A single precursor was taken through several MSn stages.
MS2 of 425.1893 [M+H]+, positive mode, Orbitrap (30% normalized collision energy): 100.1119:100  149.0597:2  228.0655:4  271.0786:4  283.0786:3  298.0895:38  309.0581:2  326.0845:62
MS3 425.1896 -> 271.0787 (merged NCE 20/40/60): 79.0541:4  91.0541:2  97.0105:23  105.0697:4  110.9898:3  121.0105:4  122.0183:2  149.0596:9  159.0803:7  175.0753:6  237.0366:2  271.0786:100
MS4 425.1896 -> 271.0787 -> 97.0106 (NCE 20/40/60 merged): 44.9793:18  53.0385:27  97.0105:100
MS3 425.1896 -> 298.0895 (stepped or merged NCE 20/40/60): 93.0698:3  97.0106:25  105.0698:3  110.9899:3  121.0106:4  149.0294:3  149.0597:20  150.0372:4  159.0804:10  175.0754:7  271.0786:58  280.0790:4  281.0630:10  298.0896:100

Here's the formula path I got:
C24H29N2O3S+ -(C7H13NO)-> C17H16NO2S+
Question: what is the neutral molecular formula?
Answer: C24H28N2O3S
Question: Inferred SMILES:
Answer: Cc1cc(C)c2c(=O)cc(C(=O)NCC(c3cccs3)N3CCCCCC3)oc2c1
